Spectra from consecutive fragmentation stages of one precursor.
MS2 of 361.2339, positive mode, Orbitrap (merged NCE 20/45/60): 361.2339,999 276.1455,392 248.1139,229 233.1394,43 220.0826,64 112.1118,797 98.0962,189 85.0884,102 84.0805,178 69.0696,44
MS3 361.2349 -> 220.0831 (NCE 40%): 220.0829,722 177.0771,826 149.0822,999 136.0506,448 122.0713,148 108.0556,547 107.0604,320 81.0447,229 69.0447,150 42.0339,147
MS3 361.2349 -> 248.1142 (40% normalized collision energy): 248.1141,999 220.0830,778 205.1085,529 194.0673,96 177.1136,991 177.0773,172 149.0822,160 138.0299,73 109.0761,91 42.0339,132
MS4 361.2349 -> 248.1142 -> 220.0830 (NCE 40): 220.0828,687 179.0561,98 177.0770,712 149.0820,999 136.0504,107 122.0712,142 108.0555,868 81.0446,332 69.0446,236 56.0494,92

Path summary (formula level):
C18H29N6O2+ -(C9H19N)-> C9H10N5O2+
C18H29N6O2+ -(C7H15N)-> C11H14N5O2+ -(C2H4)-> C9H10N5O2+
Q: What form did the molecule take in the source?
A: [M+H]+
Q: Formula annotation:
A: C18H28N6O2
Q: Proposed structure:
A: Cn1c(=O)[nH]c(=O)c2c1nc(N1CCCCC1)n2CCN1CCCCC1
